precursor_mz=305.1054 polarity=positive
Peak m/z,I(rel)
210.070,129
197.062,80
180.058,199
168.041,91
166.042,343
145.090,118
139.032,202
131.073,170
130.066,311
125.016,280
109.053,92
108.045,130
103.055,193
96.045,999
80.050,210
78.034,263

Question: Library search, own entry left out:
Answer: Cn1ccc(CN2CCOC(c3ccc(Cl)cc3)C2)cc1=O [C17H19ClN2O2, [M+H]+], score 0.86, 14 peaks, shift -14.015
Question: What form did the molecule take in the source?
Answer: [M+H]+
Question: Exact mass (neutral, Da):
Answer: 304.0979
Question: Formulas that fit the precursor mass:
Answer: C16H17ClN2O2 (+0.9 ppm), C11H22F2O3S2 (+0.9 ppm), C15H17N2O3P (+1.5 ppm), C8H14FN8O2P (+6.5 ppm), C9H19F3N4S2 (-7.2 ppm); 55 CHNOPSFCl formulas within 10 ppm
Question: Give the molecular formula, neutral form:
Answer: C16H17ClN2O2
Question: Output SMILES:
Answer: O=c1cc(CN2CCOC(c3ccc(Cl)cc3)C2)cc[nH]1
Question: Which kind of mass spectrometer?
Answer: Bruker timsTOF Pro 2
Question: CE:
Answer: 40 eV
Question: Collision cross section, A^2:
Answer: 168.7
